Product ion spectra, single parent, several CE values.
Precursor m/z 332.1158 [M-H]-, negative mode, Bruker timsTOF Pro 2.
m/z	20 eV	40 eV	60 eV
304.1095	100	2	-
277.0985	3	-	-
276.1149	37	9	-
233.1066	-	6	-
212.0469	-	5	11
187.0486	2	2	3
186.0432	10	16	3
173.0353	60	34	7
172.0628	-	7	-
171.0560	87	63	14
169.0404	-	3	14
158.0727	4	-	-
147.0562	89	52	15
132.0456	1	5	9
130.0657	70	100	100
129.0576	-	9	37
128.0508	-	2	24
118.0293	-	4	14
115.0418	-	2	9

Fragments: 304.1095 C18H14N3O2-, 276.1149 C17H14N3O-, 212.0469 C11H6N3O2-, 173.0353 C9H5N2O2-, 171.0560 C10H7N2O-, 169.0404 C10H5N2O-, 147.0562 C8H7N2O-, 118.0293 C7H4NO-
Formula: C18H15N5O2
Smiles: Cc1cccc(-n2cc(C(=O)Nc3ccc4c(c3)C(=O)NC4)nn2)c1
